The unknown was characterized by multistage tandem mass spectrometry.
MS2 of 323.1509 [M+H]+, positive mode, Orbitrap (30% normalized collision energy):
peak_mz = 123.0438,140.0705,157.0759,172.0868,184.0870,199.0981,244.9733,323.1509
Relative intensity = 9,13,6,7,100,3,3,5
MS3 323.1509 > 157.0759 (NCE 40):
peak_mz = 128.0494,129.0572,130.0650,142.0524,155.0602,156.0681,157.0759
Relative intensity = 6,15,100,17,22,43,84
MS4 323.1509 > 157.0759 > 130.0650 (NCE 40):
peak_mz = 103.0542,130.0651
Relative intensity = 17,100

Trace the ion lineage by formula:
C18H19N4O2+ -(C8H10N2O2)-> C10H9N2+ -(CHN)-> C9H8N+
formula	C18H18N4O2
smiles	Cc1cc(C(=O)N2CCc3[nH]cnc3C2c2cccnc2)oc1C
